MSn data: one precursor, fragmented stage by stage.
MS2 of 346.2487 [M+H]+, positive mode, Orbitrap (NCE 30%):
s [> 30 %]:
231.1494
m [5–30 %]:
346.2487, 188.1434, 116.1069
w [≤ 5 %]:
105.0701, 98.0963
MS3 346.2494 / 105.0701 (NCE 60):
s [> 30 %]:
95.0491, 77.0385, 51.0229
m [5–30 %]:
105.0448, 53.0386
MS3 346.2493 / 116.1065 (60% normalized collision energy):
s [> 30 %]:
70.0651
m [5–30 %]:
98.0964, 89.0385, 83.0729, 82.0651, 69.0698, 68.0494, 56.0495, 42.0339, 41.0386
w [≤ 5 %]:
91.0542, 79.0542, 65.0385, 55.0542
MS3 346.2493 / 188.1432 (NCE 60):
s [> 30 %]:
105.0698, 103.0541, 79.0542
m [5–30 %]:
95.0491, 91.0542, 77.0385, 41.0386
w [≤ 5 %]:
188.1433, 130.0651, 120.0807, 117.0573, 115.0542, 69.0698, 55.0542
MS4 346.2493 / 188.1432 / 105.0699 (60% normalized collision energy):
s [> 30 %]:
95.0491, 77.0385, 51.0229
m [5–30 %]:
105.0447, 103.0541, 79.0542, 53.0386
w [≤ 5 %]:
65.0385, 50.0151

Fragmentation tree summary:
C20H32N3O2+, minus C12H23N3O2 gives C8H9+
C20H32N3O2+, minus C14H18N2O gives C6H14NO+
C20H32N3O2+, minus C7H14N2O2 gives C13H18N+, minus C5H9N gives C8H9+
What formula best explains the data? C20H31N3O2. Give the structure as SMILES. CC1(O)CCCN(C(=O)NC2CCN(CCc3ccccc3)CC2)C1.
